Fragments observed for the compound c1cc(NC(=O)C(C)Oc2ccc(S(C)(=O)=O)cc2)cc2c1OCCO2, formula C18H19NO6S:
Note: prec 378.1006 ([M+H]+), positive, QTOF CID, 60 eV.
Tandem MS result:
178.0867 | 0.92 (C10H12NO2+)
163.0760 | 0.46
151.0630 | 0.46 (C8H9NO2+)
150.0548 | 0.42 (C8H8NO2+)
136.0510 | 0.44 (C8H8O2+)
122.0604 | 1.00 (C7H8NO+)
95.0368 | 0.73 (C5H5NO+)
91.0545 | 0.54 (C7H7+)
CCS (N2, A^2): 196.9
